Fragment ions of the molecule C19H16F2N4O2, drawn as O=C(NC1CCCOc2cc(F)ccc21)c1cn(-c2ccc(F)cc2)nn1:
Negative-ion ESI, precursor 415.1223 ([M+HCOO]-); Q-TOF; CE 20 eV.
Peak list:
134.041 5 C8H5FN-
162.048 5 C8H5FN3-
176.040 6
300.072 2
341.110 33
369.116 100 C19H15F2N4O2-
CCS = 197.1
